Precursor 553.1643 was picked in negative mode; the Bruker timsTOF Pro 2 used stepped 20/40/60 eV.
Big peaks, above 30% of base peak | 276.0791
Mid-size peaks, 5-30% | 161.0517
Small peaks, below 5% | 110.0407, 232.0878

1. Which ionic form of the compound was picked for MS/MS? [2M-H]-
2. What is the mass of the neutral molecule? 277.0863
3. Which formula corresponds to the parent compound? C13H12FN3O3
4. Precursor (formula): C26H23F2N6O6-
5. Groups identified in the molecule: carboxylic acid, amide, benzene ring, pyrazole, aryl fluoride
6. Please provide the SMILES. CC(NC(=O)c1ccn(-c2cccc(F)c2)n1)C(=O)O
7. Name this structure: (2S)-2-{[1-(3-fluorophenyl)-1H-pyrazol-3-yl]formamido}propanoic acid
